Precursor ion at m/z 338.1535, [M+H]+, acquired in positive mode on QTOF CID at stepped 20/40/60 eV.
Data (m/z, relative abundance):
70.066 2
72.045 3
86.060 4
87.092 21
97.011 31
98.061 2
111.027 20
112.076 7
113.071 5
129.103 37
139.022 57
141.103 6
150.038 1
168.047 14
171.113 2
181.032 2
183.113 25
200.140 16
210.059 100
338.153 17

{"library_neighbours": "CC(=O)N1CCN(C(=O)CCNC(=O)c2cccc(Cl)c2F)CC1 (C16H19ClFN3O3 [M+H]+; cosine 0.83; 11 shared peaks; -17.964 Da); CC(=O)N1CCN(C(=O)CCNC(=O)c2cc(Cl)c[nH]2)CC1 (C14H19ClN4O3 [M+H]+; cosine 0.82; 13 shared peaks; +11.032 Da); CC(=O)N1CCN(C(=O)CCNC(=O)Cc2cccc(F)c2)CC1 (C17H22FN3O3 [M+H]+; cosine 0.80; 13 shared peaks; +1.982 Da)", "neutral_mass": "337.1460", "candidate_formulas": "C16H23N3O3S (+0.6 ppm), C11H23F4N3O2S (+4.5 ppm), C12H25ClN5O2P (+8.3 ppm); 47 CHNOPSFCl formulas within 10 ppm", "formula": "C16H23N3O3S", "smiles": "CC(=O)N1CCN(C(=O)CCNC(=O)CCc2ccsc2)CC1", "name": "N-[3-(4-acetylpiperazin-1-yl)-3-oxopropyl]-3-(thiophen-3-yl)propanamide"}
